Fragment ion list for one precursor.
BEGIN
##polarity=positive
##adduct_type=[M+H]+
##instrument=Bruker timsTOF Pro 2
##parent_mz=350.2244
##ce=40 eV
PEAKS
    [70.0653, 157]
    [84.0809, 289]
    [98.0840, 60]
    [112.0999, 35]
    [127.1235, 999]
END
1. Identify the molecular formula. C19H28FN3O2
2. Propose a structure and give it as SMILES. CC(C(=O)Nc1ccc(F)cc1OC1CCCC1)N1CCN(C)CC1
